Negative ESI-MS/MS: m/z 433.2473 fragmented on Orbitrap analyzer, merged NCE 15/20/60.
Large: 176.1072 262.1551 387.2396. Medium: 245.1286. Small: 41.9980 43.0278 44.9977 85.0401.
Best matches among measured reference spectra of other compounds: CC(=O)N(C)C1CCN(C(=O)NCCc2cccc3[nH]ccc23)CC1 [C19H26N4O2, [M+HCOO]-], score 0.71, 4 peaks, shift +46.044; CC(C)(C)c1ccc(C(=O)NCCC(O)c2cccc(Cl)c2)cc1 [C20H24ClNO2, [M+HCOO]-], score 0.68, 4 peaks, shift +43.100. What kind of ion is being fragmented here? [M+HCOO]-. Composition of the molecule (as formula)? C21H32N4O3. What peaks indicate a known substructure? 41.9980 = cyanate. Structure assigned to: N-(2-(3-cyclohexylureido)ethyl)-4-pivalamidobenzamide. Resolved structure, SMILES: CC(C)(C)C(=O)Nc1ccc(C(=O)NCCNC(=O)NC2CCCCC2)cc1.
